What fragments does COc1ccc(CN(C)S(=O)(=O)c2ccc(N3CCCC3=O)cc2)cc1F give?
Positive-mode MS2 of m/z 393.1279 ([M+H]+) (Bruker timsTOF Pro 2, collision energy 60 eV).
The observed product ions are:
strong (>30%): 139.056 160.077
medium (5-30%): 77.039 96.038 104.050 105.034 106.066 132.045 176.071
weak (<5%): 91.055 109.045 115.055 117.058 124.032 132.081 189.103
Ion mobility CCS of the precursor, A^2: 179.4
